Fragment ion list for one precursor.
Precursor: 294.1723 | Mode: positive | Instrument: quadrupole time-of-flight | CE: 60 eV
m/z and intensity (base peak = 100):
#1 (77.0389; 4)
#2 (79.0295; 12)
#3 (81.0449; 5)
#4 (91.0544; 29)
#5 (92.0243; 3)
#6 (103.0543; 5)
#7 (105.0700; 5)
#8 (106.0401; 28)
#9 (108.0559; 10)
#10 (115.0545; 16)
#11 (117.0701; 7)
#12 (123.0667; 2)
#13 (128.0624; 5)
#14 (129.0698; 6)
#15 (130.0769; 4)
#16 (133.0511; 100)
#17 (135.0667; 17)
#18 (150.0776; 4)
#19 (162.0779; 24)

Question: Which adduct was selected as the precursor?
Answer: [M+H]+
Question: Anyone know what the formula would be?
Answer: C17H19N5
Question: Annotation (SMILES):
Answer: Cn1cnc2c(NCCC3(c4ccccc4)CC3)ncnc21
